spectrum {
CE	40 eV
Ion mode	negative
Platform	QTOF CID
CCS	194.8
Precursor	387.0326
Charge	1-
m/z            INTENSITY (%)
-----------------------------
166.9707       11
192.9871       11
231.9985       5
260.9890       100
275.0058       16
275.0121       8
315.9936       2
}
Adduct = [M-H]-
Neutral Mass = 388.0397
Formula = C17H13ClN4O3S
Precursor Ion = C17H12ClN4O3S-
Smiles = O=C(COc1ncnc2scc(-c3ccc(Cl)cc3)c12)N1CCNC1=O
